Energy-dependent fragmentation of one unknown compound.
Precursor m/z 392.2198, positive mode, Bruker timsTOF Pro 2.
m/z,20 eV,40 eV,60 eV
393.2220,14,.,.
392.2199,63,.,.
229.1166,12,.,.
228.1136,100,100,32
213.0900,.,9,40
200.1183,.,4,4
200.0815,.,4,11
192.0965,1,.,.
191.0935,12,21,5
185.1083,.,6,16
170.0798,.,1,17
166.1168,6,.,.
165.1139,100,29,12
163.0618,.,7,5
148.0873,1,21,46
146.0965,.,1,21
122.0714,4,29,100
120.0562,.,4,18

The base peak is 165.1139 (C8H13N4+) when the collision energy is low and 122.0714 (C6H8N3+) when it is high.
ADDUCT: [M+H]+
FRAGMENTS: 228.1136 C13H14N3O+, 200.0815 C11H10N3O+, 191.0935 C9H11N4O+, 185.1083 C12H13N2+, 165.1139 C8H13N4+, 148.0873 C8H10N3+, 122.0714 C6H8N3+, 120.0562 C6H6N3+
FORMULA: C21H25N7O
SMILES: CCc1c(NC(=O)N2CCN(c3cccnn3)CC2)cnn1-c1cccc(C)c1
